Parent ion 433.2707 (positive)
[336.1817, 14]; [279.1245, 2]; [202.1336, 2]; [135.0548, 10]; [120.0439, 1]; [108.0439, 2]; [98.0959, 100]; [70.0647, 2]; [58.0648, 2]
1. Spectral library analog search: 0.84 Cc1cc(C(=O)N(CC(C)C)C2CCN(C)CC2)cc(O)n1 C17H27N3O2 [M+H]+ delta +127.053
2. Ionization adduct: [M+H]+
3. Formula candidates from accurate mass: C25H32N6O (-0.8 ppm), C19H37ClF4N4 (-2.0 ppm), C18H38F2N2O7 (-3.0 ppm); 36 CHNOPSFCl formulas within 5 ppm
4. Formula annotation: C25H32N6O
5. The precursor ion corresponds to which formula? C25H33N6O+
6. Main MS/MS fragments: 336.1817 C19H22N5O+, 98.0959 C6H12N+
7. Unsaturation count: 13
8. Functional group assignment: secondary amine, tertiary amine, aniline nitrogen, benzene ring, pyridine, piperidine, piperazine
9. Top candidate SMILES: CN1CCN(c2ccc(-n3cc(-c4ccncc4OCC4CCNCC4)cn3)cc2)CC1
10. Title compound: MELK-8a
11. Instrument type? Orbitrap ID-X
12. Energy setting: NCE 60
